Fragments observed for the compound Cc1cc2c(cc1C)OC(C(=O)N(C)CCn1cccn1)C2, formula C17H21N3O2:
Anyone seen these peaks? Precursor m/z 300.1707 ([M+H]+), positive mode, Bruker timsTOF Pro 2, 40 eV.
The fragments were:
Medium: [217.1096	131.0858	91.0544	175.0757	216.1028	126.0555	202.1227]
Tall: [86.0603	232.1338	119.0857	147.0808	204.1386]
Collision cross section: 173.8
